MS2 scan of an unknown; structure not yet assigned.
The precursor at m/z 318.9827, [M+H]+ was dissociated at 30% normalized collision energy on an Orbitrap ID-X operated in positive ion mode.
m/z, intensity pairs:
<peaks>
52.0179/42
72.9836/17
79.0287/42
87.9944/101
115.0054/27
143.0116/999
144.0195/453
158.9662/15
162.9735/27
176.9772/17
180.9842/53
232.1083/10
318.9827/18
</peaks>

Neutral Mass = 317.9745
Precursor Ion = C10H9Cl2N4O2S+
Fragments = 143.0116 C4H4ClN4+; 79.0287 C4H3N2+
Formula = C10H8Cl2N4O2S
Rdbe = 8
Groups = aniline nitrogen; sulfonamide; benzene ring; aryl chloride
Smiles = O=S(=O)(NNc1ccc(Cl)nn1)c1ccc(Cl)cc1
